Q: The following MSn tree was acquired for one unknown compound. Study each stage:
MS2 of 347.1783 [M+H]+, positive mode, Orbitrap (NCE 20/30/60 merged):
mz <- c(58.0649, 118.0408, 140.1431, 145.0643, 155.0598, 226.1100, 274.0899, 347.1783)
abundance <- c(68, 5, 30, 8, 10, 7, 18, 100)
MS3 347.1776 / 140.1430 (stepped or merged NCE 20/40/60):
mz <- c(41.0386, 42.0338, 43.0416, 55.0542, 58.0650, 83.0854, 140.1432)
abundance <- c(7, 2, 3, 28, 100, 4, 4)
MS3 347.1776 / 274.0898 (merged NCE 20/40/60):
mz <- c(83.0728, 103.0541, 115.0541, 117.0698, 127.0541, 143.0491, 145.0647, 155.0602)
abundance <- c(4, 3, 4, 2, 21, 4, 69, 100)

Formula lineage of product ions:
C19H27N2O2S+, minus C10H9NO2S gives C9H18N+
C19H27N2O2S+, minus C4H11N gives C15H16NO2S+
{"formula": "C19H26N2O2S", "smiles": "CC1(C)CC(NS(=O)(=O)c2cccc3ccccc23)CC(C)(C)N1"}
